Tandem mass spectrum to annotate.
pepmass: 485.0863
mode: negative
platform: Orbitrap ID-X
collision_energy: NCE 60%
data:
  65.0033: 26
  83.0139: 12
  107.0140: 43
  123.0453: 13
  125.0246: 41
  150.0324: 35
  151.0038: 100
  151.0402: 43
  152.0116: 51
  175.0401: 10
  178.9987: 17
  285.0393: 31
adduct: [M+Cl]-
neutral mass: 450.1162
precursor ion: C21H22ClO11-
fragments: 152.0116 C7H4O4-; 151.0402 C8H7O3-; 151.0038 C7H3O4-
formula: C21H22O11
rdbe: 11
class: Phenylpropanoids and polyketides > Flavonoids > Flavonoid glycosides
np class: Shikimates and Phenylpropanoids / Flavonoids / Dihydroflavonols
groups: ketone; phenol; alcohol; glycoside; benzene ring
smiles: CC1OC(OC2C(=O)c3c(O)cc(O)cc3OC2c2ccc(O)c(O)c2)C(O)C(O)C1O
name: Astilbin
reported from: Smilax glabra, Vitis vinifera, Hypericum perforatum and 19 more
